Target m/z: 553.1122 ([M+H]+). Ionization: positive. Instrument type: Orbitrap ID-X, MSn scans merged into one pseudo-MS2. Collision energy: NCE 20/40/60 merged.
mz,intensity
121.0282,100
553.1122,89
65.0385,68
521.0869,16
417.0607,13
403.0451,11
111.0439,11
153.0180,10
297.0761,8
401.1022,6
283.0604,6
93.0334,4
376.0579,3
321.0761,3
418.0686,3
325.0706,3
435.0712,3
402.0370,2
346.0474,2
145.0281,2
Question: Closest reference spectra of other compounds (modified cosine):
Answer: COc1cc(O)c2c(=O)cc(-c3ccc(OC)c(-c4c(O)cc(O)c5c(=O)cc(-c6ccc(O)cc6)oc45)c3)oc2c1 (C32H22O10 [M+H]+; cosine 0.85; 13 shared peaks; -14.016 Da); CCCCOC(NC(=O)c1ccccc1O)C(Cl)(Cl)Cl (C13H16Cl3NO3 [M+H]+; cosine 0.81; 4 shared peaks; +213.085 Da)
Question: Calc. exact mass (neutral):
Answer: 552.1056
Question: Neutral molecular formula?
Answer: C31H20O10
Question: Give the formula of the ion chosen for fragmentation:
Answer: C31H21O10+
Question: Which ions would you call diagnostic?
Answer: 153.0180 = flavonoid A-ring RDA ion (1,3A+)
Question: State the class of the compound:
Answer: Flavonoids
Question: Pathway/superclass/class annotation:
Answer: Shikimates and Phenylpropanoids; Flavonoids
Question: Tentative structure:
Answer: COc1ccc(-c2cc(=O)c3c(O)cc(O)cc3o2)cc1-c1c(O)cc(O)c2c(=O)cc(-c3ccc(O)cc3)oc12
Question: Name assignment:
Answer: Bilobetin
Question: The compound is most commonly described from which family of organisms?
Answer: Ginkgoaceae
